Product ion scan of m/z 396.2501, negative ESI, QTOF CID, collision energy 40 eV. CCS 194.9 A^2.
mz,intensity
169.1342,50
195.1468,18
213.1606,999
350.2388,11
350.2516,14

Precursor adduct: [M+HCOO]-. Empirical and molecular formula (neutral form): C19H33N3O3. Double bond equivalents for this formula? 5. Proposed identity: N-[1-(3,5-dimethyl-1,2-oxazol-4-yl)propyl]-2-(2,6-dimethylmorpholin-4-yl)-3-methylbutanamide. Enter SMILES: CCC(NC(=O)C(C(C)C)N1CC(C)OC(C)C1)c1c(C)noc1C.
